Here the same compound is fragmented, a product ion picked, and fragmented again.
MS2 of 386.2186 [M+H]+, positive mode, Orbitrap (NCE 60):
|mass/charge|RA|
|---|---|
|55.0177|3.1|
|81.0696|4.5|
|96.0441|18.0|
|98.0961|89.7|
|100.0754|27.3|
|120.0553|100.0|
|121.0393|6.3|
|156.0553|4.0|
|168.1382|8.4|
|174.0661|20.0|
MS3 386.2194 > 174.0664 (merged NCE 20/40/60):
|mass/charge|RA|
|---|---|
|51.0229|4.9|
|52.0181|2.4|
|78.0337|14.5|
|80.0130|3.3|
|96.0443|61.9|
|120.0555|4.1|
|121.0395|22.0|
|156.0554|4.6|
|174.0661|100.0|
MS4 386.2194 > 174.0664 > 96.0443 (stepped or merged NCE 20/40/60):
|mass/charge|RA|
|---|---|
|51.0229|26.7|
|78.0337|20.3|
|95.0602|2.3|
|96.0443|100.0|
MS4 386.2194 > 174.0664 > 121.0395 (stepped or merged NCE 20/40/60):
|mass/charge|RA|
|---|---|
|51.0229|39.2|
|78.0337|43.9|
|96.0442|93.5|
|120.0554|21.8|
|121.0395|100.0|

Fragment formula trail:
C20H28N5O3+ -(C11H20N2O2)-> C9H8N3O+ -(C4H2N2)-> C5H6NO+
C20H28N5O3+ -(C11H20N2O2)-> C9H8N3O+ -(C3H3N)-> C6H5N2O+
1. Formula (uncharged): C20H27N5O3
2. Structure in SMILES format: O=C(CCc1nc(-c2ccccn2)no1)N1CCC(CN2CCOCC2)CC1
